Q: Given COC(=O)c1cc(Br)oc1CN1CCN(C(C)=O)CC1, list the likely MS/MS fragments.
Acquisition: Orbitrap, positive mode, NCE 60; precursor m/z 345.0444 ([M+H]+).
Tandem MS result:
strong (>30%): 188.9545 [C6H6BrO2+] 53.0386 [C4H5+] 160.9596 [C5H6BrO+] 156.9283 [C5H2BrO+] 145.9362 [C4H3BrO+]
medium (5-30%): 216.9496 [C7H6BrO3+] 128.9334 [C4H2Br+] 67.0178 [C4H3O+] 130.9491 [C4H4Br+] 132.9647 [C4H6Br+] 82.0413 [C5H6O+] 51.0229 [C4H3+] 110.0362 [C6H6O2+] 138.0311 [C7H6O3+] 109.0284 [C6H5O2+] 53.0022 [C3HO+] 186.9390 [C6H4BrO2+] 81.0334 [C5H5O+]
weak (<5%): 68.9970 158.9441 [C5H4BrO+]
